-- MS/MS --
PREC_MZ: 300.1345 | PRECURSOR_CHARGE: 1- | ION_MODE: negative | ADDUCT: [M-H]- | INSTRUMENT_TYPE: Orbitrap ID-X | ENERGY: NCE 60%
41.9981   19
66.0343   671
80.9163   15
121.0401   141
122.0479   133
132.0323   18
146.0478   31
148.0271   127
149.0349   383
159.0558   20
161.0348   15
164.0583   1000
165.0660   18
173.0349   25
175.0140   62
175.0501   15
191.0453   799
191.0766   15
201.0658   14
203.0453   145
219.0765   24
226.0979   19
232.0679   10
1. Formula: C16H19N3O3
2. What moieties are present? amide, methoxy, benzene ring
3. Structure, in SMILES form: COc1ccc(NC(C)=O)cc1NC(=O)CCn1cccc1
